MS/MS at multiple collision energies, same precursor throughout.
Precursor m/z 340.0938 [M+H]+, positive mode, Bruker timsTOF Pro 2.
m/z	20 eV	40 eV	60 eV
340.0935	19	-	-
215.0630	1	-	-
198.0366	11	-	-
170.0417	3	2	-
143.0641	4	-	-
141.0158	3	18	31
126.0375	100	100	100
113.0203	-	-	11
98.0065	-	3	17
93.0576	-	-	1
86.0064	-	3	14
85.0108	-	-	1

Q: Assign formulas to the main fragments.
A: 198.0366 C9H6F2NO2+, 126.0375 C6H8NS+, 113.0203 C6H3F2+, 86.0064 C3H4NS+
Q: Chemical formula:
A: C15H15F2N3O2S
Q: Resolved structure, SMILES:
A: CC(C)(NC(=O)CNC(=O)c1ccc(F)c(F)c1)c1nccs1
Q: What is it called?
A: 2-[(3,4-difluorophenyl)formamido]-N-[2-(1,3-thiazol-2-yl)propan-2-yl]acetamide
